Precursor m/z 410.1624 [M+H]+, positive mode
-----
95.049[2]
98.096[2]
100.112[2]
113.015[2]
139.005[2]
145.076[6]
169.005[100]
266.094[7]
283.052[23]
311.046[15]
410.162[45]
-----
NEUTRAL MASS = 409.1557
FORMULA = C23H24ClN3O2
PRECURSOR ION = C23H25ClN3O2+
FRAGMENTS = 266.094 C14H17ClNO2+; 169.005 C8H6ClO2+; 145.076 C9H9N2+
GROUPS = amide, methoxy, benzene ring, piperidine, imidazole, aryl chloride
SMILES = O(C)c1ccc(Cl)cc1C(=O)N1CCC(Cn2ccnc2-c2ccccc2)CC1
INSTRUMENT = Orbitrap ID-X
COLLISION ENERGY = merged NCE 20/45/60
